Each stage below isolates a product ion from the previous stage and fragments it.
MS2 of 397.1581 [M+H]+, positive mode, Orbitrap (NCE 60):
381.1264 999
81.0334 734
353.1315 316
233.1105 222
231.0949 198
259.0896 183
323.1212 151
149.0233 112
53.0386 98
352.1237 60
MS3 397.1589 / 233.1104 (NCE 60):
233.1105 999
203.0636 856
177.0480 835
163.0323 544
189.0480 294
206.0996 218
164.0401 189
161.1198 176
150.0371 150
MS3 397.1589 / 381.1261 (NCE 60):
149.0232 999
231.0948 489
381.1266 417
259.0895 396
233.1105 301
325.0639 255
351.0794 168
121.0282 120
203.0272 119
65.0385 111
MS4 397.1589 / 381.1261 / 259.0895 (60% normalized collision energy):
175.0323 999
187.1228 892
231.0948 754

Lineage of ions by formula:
C22H25N2O3S+, minus C9H8O3 gives C13H17N2S+
C22H25N2O3S+, minus CH4 gives C21H21N2O3S+, minus C7H6O2 gives C14H15N2OS+
formula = C22H24N2O3S
smiles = CCC1CCc2nc3sc(C(=O)c4cc(OC)ccc4OC)c(N)c3cc2C1
name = (3-amino-6-ethyl-5,6,7,8-tetrahydrothieno[2,3-b]quinolin-2-yl)(2,5-dimethoxyphenyl)methanone
